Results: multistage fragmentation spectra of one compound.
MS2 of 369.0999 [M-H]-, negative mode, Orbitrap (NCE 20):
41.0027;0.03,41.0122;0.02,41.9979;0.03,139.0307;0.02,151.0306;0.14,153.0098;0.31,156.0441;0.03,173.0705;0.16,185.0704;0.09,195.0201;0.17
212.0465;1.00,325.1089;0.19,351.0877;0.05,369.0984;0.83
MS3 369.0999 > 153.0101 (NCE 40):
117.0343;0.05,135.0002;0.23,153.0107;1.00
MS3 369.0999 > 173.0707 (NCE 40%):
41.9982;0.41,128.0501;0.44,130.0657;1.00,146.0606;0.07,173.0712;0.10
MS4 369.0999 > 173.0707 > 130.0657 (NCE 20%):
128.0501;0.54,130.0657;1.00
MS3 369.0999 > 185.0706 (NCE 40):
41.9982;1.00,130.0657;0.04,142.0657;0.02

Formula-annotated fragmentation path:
C20H18ClN2O3- -(C10H9ClO2)-> C10H9N2O- -(CHNO)-> C9H8N-
Formula: C20H19ClN2O3
Class: Amino acids, peptides, and analogues
Smiles: O=C(O)CC(CNC(=O)Cc1c[nH]c2ccccc12)c1ccc(Cl)cc1
